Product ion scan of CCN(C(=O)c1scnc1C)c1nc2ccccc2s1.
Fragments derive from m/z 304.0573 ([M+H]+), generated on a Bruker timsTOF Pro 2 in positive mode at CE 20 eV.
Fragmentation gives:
strong (>30%): 126.0017 [C5H4NOS+] 179.0645 [C9H11N2S+] 277.0468 304.0578 [C14H14N3OS2+]
medium (5-30%): 153.0490 [C7H9N2S+] 243.0590 249.0156
weak (<5%): 125.0179 [C5H5N2S+] 205.0428 [C10H9N2OS+]
